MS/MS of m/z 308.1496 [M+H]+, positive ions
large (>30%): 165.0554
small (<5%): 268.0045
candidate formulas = C16H21NO5 (+1.1 ppm), C9H18F5N5O (-2.7 ppm), C11H22ClN5O3 (+3.9 ppm), C14H26FNOS2 (-5.4 ppm), C9H21F4N5S (-9.9 ppm); 26 CHNOPSFCl formulas within 10 ppm
formula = C16H21NO5
smiles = COc1ccc(C(=O)NC2(C(=O)O)CCCCC2)c(OC)c1
instrument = Bruker timsTOF Pro 2
collision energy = 20 eV
ccs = 167.9
